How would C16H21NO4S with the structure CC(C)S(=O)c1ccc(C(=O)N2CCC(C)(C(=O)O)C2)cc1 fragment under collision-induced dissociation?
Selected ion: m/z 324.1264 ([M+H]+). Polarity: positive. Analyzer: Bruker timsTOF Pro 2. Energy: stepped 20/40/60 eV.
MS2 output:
84.0821  2.5 C5H10N+ / 94.9959  2.3 C5H3S+ / 97.0116  7.9 C5H5S+ / 112.0765  3.1 C6H10NO+ / 122.9908  9.3 C6H3OS+ / 125.0064  11.5 C6H5OS+ / 130.0873  8.0 C6H12NO2+ / 151.9931  4.7 C7H4O2S+ / 153.0014  100.0 C7H5O2S+ / 236.0746  3.6 C12H14NO2S+ / 282.0800  60.3 C13H16NO4S+
CCS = 180.8
